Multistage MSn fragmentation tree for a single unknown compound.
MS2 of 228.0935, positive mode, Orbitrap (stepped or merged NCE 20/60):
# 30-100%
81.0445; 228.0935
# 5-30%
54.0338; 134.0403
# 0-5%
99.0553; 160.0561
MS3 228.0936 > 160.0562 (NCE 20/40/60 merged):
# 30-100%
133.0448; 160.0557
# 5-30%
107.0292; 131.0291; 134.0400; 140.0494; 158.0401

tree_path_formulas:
C13H11FN3+ -(C3H4N2)-> C10H7FN+
Q: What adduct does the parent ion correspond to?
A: [M+H]+
Q: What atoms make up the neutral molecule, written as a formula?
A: C13H10FN3
Q: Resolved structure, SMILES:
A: N#Cc1ccc(C2CCc3cncn32)c(F)c1
Q: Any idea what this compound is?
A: osilodrostat
